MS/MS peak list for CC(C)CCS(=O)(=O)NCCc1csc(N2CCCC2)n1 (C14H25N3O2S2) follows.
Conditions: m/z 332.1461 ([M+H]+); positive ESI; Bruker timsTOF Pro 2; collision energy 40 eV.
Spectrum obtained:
- Large: 181.080 169.080
- Medium: 168.072 183.077 170.079
- Small: 139.033 85.011
CCS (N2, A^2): 178.3
